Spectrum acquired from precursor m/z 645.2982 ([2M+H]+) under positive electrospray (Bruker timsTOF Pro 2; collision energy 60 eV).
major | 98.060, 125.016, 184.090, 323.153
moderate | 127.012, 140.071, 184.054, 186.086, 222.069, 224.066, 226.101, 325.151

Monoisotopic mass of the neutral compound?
322.1448
State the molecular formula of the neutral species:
C17H23ClN2O2
2D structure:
CC(C)N(Cc1cccc(Cl)c1)C(=O)CC1CCCC(=O)N1
